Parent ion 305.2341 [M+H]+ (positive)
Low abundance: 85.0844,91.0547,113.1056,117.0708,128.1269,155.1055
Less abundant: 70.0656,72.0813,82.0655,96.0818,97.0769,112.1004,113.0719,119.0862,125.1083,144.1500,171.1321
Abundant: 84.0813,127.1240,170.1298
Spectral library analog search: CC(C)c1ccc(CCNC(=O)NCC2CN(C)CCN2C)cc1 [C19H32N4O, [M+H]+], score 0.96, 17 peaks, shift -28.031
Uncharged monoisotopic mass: 304.2263
Formula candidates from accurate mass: C17H28N4O (+1.7 ppm), C17H36S2 (+3.2 ppm), C10H25FN10 (+6.8 ppm), C14H32N4OS (-9.4 ppm); 8 CHNOPSFCl formulas within 10 ppm
Chemical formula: C17H28N4O
MS2 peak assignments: 170.1298 C8H16N3O+; 127.1240 C7H15N2+; 125.1083 C7H13N2+; 112.1004 C6H12N2+; 84.0813 C5H10N+
Tentative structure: CCc1ccccc1CNC(=O)NCC1CN(C)CCN1C
Instrument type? Bruker timsTOF Pro 2
Energy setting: 40 eV
Collision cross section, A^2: 174.1
